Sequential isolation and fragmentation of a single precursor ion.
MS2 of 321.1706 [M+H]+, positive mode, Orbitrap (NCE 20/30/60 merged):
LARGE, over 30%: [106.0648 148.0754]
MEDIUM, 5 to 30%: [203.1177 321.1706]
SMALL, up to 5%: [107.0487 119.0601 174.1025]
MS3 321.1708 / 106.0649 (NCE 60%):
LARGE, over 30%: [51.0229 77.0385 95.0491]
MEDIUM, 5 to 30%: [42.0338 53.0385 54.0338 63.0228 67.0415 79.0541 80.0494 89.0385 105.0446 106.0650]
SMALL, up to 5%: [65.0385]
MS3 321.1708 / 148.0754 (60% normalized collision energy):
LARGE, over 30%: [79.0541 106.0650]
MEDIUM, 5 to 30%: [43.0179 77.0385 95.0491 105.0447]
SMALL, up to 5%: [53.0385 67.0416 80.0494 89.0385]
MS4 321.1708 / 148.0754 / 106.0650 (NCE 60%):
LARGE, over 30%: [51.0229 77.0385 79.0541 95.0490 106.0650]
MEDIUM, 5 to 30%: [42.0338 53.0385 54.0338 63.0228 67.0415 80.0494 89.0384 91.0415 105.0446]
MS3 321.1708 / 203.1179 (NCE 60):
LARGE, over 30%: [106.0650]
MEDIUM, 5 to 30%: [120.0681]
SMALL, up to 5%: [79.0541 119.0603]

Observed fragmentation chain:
C19H21N4O+, minus C12H13N3O gives C7H8N+
C19H21N4O+, minus C10H11N3 gives C9H10NO+, minus C2H2O gives C7H8N+
C19H21N4O+, minus C7H6N2 gives C12H15N2O+
- Elemental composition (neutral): C19H20N4O
- Predicted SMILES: CC(=O)Nc1ccc(CN2CC(n3cnc4ccccc43)C2)cc1
